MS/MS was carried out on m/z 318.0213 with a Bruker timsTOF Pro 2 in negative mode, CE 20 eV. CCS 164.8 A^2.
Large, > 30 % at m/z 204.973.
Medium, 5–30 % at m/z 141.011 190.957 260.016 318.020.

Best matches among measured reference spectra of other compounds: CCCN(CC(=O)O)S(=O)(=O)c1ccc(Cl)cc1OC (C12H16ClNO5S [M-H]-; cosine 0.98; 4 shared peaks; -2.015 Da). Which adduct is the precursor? [M-H]-. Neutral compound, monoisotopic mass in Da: 319.0281. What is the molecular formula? C12H14ClNO5S. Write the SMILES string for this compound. C=CCN(CC(=O)O)S(=O)(=O)c1ccc(Cl)cc1OC.
